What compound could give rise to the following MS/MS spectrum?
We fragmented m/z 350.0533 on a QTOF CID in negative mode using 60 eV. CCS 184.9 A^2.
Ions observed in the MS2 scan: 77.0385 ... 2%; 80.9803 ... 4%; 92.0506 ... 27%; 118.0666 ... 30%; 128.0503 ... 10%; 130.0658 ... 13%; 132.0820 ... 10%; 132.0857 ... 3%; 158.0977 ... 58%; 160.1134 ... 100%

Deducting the [M-H]- adduct from the precursor gives 350.0533 + 1.0073 = 351.0606 Da.
Candidate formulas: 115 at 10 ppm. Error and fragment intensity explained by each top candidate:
C13H18FNO5S2 -1.3 ppm, 100%
C16H17NO4S2 +1.9 ppm, 100%
C18H19Cl2NS -2.7 ppm, 100%
Same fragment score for C16H17NO4S2 and C18H19Cl2NS; reported formula C16H17NO4S2 (error +1.9 ppm, RDBE 9).
Reading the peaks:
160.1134 C11H14N-, loss of C5H2O4S2
158.0977 C11H12N-, loss of C5H4O4S2
132.0820 C9H10N-, loss of C7H6O4S2
130.0658 C9H8N-, loss of C7H8O4S2
118.0666 C8H8N-, loss of C8H8O4S2
92.0506 C6H6N-, loss of C10H10O4S2
80.9803 C4HS-, loss of C12H15NO4S
Cleavage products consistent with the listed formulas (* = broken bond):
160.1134 *N(CC1CCC1)c1ccccc1
158.0977 *N(CC1CCC1)c1ccccc1
92.0506 *N(*)c1ccccc1
80.9803 *c1csc(*)c1
The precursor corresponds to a C16H17NO4S2 species with structure O=C(O)c1csc(S(=O)(=O)N(CC2CCC2)c2ccccc2)c1.
